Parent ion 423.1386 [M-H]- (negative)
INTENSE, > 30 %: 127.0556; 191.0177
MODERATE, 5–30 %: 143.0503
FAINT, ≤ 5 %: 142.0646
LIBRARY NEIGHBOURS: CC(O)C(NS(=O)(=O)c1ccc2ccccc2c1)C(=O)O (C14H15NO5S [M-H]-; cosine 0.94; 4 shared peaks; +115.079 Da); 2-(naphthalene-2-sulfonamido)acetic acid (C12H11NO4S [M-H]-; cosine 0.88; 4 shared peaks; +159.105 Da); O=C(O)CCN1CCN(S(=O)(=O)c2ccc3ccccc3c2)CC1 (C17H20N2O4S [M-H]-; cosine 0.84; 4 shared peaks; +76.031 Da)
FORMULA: C23H24N2O4S
PRECURSOR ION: C23H23N2O4S-
FRAGMENTS: 191.0177 C10H7O2S-, 143.0503 C10H7O-, 127.0556 C10H7-
SMILES: C(c1ccccc1)C(NS(=O)(=O)c1ccc2ccccc2c1)C(=O)N1CCOCC1
INSTRUMENT: Bruker timsTOF Pro 2
COLLISION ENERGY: 60 eV
CCS: 199.3
